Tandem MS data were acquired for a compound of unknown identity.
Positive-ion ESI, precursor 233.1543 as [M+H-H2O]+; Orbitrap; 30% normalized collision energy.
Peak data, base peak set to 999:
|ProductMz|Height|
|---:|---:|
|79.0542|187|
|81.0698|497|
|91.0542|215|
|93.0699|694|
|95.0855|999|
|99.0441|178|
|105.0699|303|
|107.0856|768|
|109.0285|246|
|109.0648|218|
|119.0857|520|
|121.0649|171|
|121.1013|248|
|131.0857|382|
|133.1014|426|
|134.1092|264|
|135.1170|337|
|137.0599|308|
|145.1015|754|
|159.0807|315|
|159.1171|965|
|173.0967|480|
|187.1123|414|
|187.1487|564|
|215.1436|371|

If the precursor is [M+H-H2O]+, then M = 233.1543 + 17.0033 = 250.1576 Da.
Accurate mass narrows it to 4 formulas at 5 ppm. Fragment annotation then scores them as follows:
C8H22N6OS 0.0 ppm, 29%
C12H23FO4 -1.8 ppm, 15%
C15H22O3 +2.8 ppm, 100%
Unlike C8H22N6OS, C15H22O3 can explain m/z 159.1171, namely as C12H15+.
Best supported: C15H22O3, mass error +2.8 ppm, RDBE 5.
Formulas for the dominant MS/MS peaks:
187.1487 C14H19+, loss of formic acid (or H2O + CO) (CH2O2)
159.1171 C12H15+, loss of C3H6O2 (methyl acetate or propionic acid)
145.1015 C11H13+, loss of C4H8O2
119.0857 C9H11+, loss of C6H10O2
107.0856 C8H11+, loss of C7H10O2
95.0855 C7H11+, loss of C8H10O2
93.0699 C7H9+, loss of C8H12O2
Structural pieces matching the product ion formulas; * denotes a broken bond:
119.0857 *C(C)=CCCC(*)(C)C=C
Chemotaxonomic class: Lipids and lipid-like molecules > Prenol lipids > Terpene lactones
So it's C=CC(C)(O)CCC=C(C)C1CC=C(C)C(=O)O1, which fits C15H22O3.
